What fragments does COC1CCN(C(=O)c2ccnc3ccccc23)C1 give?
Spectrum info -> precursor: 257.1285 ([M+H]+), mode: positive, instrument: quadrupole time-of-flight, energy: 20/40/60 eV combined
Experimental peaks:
picco 77.039 int. 4 C6H5+
picco 102.047 int. 4
picco 103.053 int. 5
picco 128.050 int. 6 C9H6N+
picco 129.058 int. 32 C9H7N+
picco 130.066 int. 55 C9H8N+
picco 144.081 int. 3
picco 158.061 int. 3 C10H8NO+
picco 171.092 int. 3 C11H11N2+
picco 197.108 int. 2 C13H13N2+
picco 229.134 int. 2 C14H17N2O+
picco 257.130 int. 100 C15H17N2O2+
Ion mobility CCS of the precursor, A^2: 160.4
